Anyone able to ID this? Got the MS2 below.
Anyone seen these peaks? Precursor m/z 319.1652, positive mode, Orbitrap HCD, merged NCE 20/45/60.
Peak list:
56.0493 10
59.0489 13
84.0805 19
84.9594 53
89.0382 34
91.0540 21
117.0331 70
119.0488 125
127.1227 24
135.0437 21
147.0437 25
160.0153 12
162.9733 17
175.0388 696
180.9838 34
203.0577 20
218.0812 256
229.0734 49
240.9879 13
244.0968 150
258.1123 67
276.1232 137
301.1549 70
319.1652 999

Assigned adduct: [M+H]+. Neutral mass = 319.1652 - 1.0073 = 318.1579 Da.
Filtering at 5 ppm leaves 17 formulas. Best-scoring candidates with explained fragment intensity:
C17H22N2O4 -0.1 ppm, 94%
C8H24FN6O4P -0.5 ppm, 76%
C15H24F2N2OS +0.6 ppm, 88%
C9H24ClFN6O3 -1.0 ppm, 72%
C12H23ClN6O2 +2.6 ppm, 80%
The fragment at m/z 147.0437 argues against C15H24F2N2OS, since only C17H22N2O4 gives a fit, namely C9H7O2+.
On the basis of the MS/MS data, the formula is C17H22N2O4 (-0.1 ppm; 8 rings and double bonds).
So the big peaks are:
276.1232 C15H18NO4+, loss of C2H5N
244.0968 C14H14NO3+, loss of C3H9NO
218.0812 C12H12NO3+, loss of C5H11NO
175.0388 C10H7O3+, loss of C7H16N2O
119.0488 C8H7O+, loss of C9H16N2O3
Substructure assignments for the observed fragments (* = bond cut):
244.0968 *CCN(CC*)C(=O)c1cc2cccc(OC)c2o1
175.0388 *C(=O)c1cc2cccc(OC)c2o1
119.0488 *c1cc2cccc(*)c2o1
Candidate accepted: COc1cccc2cc(C(=O)N3CCN(CC(C)O)CC3)oc12, C17H22N2O4.
